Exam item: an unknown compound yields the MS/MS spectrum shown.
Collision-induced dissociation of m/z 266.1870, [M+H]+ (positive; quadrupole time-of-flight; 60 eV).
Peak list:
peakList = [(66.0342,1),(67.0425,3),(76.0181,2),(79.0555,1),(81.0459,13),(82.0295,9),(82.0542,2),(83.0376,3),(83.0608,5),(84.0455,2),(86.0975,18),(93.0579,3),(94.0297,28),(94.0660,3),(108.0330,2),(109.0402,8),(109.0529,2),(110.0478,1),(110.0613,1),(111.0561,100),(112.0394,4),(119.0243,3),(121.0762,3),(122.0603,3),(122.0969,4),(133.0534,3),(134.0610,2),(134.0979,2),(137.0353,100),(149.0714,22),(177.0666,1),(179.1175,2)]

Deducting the [M+H]+ adduct from the precursor gives 266.1870 - 1.0073 = 265.1797 Da.
Within 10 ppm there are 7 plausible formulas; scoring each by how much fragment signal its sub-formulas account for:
C14H23N3O2 +2.6 ppm, 98%
C9H24ClN7 +5.9 ppm, 55%
C7H20FN9O +8.4 ppm, 25%
The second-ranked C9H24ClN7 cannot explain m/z 111.0561, whereas C14H23N3O2 assigns it as C5H7N2O+.
In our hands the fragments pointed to C14H23N3O2: +2.6 ppm, RDBE 5.
Proposed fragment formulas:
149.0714 C8H9N2O+, loss of C6H15NO
137.0353 C6H5N2O2+, loss of C8H19N
111.0561 C5H7N2O+, loss of C9H17NO
94.0297 C5H4NO+, loss of C9H20N2O
86.0975 C5H12N+, loss of C9H12N2O2
82.0295 C4H4NO+, loss of C10H20N2O
81.0459 C4H5N2+, loss of C10H19NO2
Which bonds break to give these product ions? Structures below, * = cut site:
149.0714 *Nc1cncc(OCCC)c1
137.0353 *Oc1cncc(NC(*)=O)c1
94.0297 *Oc1cncc(*)c1
86.0975 *C(C)(N)CCC
Solution: 2-amino-2-methyl-N-(5-propoxypyridin-3-yl)pentanamide (C14H23N3O2), SMILES CCCOc1cncc(NC(=O)C(C)(N)CCC)c1.
